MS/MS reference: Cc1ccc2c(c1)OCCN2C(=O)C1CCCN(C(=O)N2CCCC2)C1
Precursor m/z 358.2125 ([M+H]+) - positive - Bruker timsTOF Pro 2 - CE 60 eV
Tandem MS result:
m/z	intensità	assegnazione
98.061	100	C5H8NO+
148.076	59	C9H10NO+
202.087	54	C12H12NO2+
120.082	26	C8H10N+
162.092	18	C10H12NO+
130.065	10	C9H8N+
158.061	10	C10H8NO+
84.082	9	C5H10N+
Ion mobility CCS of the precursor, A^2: 187.3
